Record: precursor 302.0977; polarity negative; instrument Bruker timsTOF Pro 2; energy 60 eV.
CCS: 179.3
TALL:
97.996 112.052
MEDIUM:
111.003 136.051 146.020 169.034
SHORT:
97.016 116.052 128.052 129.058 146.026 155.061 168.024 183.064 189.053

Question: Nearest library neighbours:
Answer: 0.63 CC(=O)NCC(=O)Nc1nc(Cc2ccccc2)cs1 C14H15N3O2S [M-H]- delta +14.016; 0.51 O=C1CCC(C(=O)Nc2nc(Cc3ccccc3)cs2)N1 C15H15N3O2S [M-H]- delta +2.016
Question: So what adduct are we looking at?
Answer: [M-H]-
Question: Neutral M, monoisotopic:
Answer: 303.1041
Question: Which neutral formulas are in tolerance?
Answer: C15H17N3O2S (+2.7 ppm), C12H16ClF2N5 (-4.1 ppm), C7H22ClN7S2 (-5.6 ppm); 44 CHNOPSFCl formulas within 10 ppm
Question: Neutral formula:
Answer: C15H17N3O2S
Question: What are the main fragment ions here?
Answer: 111.003 C4H3N2S-, 97.996 C3H2N2S-
Question: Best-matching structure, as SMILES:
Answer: CC(=O)N(C)CC(=O)Nc1nc(Cc2ccccc2)cs1
